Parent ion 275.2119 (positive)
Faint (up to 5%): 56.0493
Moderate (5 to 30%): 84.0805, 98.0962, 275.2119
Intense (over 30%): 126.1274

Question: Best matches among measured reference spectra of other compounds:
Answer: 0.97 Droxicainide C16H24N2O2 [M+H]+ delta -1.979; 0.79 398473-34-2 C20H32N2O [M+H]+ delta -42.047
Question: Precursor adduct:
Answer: [M+H]+
Question: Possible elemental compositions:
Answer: C17H26N2O (+0.4 ppm), C14H27FN2O2 (-3.8 ppm)
Question: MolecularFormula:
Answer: C17H26N2O
Question: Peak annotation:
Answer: 126.1274 C8H16N+, 98.0962 C6H12N+, 84.0805 C5H10N+, 56.0493 C3H6N+
Question: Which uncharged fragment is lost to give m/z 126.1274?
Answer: C9H11NO
Question: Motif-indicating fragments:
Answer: 84.0805 = tetrahydropyridinium (piperidine type)
Question: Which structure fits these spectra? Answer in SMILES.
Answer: CCCN1CCCCC1C(=O)Nc1c(C)cccc1C
Question: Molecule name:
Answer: Ropivacaine
Question: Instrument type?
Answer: Orbitrap ID-X
Question: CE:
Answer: stepped or merged NCE 20/30/60
